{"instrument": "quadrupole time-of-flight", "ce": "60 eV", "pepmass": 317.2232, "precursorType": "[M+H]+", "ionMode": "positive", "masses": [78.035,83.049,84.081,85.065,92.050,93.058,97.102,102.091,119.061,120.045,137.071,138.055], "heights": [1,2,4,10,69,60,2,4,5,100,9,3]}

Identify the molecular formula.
C19H28N2O2
Can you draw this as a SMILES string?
CC1CCC(N(CC2CCCO2)C(=O)Cc2cccnc2)CC1
